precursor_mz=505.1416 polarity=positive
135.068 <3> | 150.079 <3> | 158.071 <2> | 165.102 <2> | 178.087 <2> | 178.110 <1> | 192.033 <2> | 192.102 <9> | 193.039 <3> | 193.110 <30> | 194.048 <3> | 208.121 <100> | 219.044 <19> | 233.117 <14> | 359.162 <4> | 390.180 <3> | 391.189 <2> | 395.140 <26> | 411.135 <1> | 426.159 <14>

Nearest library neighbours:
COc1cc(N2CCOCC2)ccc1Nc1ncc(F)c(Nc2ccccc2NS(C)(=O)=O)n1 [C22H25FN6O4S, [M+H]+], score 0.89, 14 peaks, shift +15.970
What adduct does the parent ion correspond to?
[M+H]+
Give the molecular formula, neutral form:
C22H25ClN6O4S
Which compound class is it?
Organoheterocyclic compounds > Oxazinanes > Morpholines
Groups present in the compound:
methoxy; aniline nitrogen; sulfonamide; benzene ring; morpholine; pyrimidine; aryl chloride
Putative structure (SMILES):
COc1cc(N2CCOCC2)ccc1Nc1ncc(Cl)c(Nc2ccccc2NS(C)(=O)=O)n1
Instrument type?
Orbitrap ID-X
Collision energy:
NCE 45%
